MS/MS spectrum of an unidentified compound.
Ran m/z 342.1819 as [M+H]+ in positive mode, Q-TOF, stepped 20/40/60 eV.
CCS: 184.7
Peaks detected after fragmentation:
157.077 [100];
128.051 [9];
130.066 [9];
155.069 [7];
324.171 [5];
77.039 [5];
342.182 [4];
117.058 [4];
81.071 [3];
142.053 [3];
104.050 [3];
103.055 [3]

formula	C19H23N3O3
smiles	C1CCC(C(=O)O)CC1C(=O)N(C)Cc1cnn(-c2ccccc2)c1
